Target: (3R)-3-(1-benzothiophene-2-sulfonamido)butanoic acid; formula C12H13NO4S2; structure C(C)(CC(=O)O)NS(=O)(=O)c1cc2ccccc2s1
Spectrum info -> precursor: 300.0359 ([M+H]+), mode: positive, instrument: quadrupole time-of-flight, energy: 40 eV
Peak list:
133.011/1.000 C8H5S+,
135.079/0.388,
137.059/0.366,
121.012/0.337,
89.040/0.305,
150.056/0.302,
149.009/0.221,
147.070/0.176,
86.096/0.157,
137.086/0.146,
160.060/0.089,
171.078/0.089
